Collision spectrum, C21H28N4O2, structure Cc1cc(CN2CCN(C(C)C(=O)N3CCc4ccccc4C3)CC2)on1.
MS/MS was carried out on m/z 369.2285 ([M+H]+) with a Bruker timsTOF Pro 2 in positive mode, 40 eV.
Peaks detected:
# Strong [30-100%]
208.1452
# Medium [5-30%]
84.0820; 96.0456; 112.1004; 125.1084; 151.0875
# Weak [0-5%]
97.0772; 110.0613; 111.0926; 139.1240
Ion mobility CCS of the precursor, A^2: 195.7
